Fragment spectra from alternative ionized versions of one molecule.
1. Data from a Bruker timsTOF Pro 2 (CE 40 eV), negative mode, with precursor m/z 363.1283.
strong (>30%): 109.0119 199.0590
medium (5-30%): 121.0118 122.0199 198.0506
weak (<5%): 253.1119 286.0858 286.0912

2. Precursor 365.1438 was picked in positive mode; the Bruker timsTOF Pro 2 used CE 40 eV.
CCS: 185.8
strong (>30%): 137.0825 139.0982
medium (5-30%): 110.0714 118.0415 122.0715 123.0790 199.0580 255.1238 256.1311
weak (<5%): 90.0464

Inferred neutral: 364.1356 from 363.1283 as [M-H]-; 364.1365 from 365.1438 as [M+H]+
- Candidate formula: C20H20N4OS
- Assign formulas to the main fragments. from the [M-H]- precursor, 199.0590 C13H11S-, 198.0506 C13H10S-, 122.0199 C7H6S-, 121.0118 C7H5S-, 109.0119 C6H5S-
- Structure, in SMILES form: O=C(NCc1nnc2n1CCC2)C(Sc1ccccc1)c1ccccc1
